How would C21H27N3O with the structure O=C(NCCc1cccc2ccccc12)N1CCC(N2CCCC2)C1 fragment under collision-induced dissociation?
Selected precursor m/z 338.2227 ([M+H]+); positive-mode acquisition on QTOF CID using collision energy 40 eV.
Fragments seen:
[70.0653, 0.10] [C4H8N+]
[72.0810, 0.04] [C4H10N+]
[82.0650, 0.07] [C5H8N+]
[84.0812, 0.04] [C5H10N+]
[96.0811, 0.05] [C6H10N+]
[98.0601, 0.04] [C5H8NO+]
[113.1077, 0.29] [C6H13N2+]
[124.1125, 0.12] [C8H14N+]
[139.0870, 1.00] [C7H11N2O+]
[141.1393, 0.12] [C8H17N2+]
[155.0860, 0.13] [C12H11+]
[167.1186, 0.43] [C9H15N2O+]
